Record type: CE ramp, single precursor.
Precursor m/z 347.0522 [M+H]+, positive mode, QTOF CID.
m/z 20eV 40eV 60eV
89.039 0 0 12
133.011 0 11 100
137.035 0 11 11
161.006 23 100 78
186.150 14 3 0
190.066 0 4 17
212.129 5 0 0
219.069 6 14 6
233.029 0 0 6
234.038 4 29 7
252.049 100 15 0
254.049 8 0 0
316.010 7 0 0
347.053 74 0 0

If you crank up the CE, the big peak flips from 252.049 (C15H10NOS+) to 133.011 (C8H5S+).
1. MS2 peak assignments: 252.049 C15H10NOS+, 234.038 C15H8NS+, 161.006 C9H5OS+, 133.011 C8H5S+
2. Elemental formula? C16H14N2O3S2
3. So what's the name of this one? N-[3-(methylsulfamoyl)phenyl]-1-benzothiophene-5-carboxamide
4. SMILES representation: CNS(=O)(=O)c1cccc(NC(=O)c2ccc3sccc3c2)c1
